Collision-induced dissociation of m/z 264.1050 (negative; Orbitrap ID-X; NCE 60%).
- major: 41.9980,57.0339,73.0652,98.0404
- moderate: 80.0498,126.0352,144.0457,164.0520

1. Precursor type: [M-H]-
2. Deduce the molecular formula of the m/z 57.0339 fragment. C3H5O-
3. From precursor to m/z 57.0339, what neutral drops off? C8H11F2NO3
4. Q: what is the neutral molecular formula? C11H17F2NO4
5. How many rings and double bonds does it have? 3
6. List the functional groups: carboxylic acid, carbamate, pyrrolidine
7. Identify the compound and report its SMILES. CC(C)(C)OC(=O)N1CC(F)(F)CC1(C)C(=O)O
